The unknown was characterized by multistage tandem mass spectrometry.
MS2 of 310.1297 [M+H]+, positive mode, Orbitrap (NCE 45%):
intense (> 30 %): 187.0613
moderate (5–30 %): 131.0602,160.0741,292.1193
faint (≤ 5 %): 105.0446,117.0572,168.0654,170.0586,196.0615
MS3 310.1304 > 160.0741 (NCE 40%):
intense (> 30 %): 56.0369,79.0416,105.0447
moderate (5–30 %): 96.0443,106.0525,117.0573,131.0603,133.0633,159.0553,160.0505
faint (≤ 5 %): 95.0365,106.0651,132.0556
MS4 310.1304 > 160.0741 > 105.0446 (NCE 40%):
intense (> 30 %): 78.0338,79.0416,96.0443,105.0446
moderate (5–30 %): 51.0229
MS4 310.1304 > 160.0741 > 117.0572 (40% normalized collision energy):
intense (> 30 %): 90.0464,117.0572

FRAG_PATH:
C16H16N5O2+ -(C8H8NO2)-> C8H8N4+ -(C2H3N2)-> C6H5N2+
C16H16N5O2+ -(C8H8NO2)-> C8H8N4+ -(HN3)-> C8H7N+
Q: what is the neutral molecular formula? C16H15N5O2. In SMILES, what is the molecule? O=C(Nc1cn[nH]c1-c1ccccn1)c1noc2c1CCCC2.
